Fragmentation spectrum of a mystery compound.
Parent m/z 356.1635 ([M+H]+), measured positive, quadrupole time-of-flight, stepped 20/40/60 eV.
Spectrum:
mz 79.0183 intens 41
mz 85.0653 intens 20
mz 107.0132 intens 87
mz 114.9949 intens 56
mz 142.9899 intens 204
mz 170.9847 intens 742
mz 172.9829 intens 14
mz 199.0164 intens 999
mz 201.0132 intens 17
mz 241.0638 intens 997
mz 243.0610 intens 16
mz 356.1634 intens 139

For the [M+H]+ case the neutral comes to 356.1635 - 1.0073 = 355.1562 Da.
For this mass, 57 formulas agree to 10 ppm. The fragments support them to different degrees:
C16H25N3O4S -1.0 ppm, 98%
C18H26ClNO4 +3.3 ppm, 98%
C17H26NO5P +3.8 ppm, 98%
C16H22FN3O5 +5.3 ppm, 98%
C18H26ClNO4 or C16H25N3O4S? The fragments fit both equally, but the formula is C18H26ClNO4 (+3.3 ppm, RDBE 6).
Peak-by-peak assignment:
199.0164 C9H8ClO3+, loss of C9H19NO
107.0132 C6H3O2+, loss of C12H24ClNO2
79.0183 C5H3O+, loss of C13H24ClNO3
Substructure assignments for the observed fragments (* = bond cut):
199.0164 *Oc1c(Cl)cc(C(*)=O)cc1OCC
So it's CCCOc1c(Cl)cc(C(=O)N(C)C2CC(OC)C2)cc1OCC, which fits C18H26ClNO4.
Isomers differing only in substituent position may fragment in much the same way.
